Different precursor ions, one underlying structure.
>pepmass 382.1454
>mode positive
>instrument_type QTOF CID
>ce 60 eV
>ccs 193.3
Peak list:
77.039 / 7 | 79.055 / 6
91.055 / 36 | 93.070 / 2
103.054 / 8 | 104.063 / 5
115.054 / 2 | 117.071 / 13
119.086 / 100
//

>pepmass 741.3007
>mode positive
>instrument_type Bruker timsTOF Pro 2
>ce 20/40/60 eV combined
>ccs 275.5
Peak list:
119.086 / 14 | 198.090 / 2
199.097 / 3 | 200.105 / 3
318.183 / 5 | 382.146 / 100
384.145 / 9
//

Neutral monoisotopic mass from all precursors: 359.1562 from 382.1454 as [M+Na]+, 359.1557 from 741.3007 as [2M+Na]+.
FORMULA: C20H25NO3S
FRAGMENTS: from the [M+Na]+ precursor, 119.086 C9H11+, 117.071 C9H9+, 103.054 C8H7+, 91.055 C7H7+, 77.039 C6H5+
SMILES: Cc1ccc(C)c(CS(=O)(=O)CC(=O)Nc2cccc(C(C)C)c2)c1
NAME: 2-[(2,5-dimethylphenyl)methanesulfonyl]-N-[3-(propan-2-yl)phenyl]acetamide
